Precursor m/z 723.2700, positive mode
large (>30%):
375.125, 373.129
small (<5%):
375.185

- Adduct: [2M+Na]+
- neutral_monoisotopic_mass: 350.1397
- What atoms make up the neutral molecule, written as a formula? C18H23ClN2O3
- Which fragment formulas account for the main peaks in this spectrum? 373.129 C18H23ClN2NaO3+
- MS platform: Bruker timsTOF Pro 2
- CE: 40 eV
- Collision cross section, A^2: 266.8
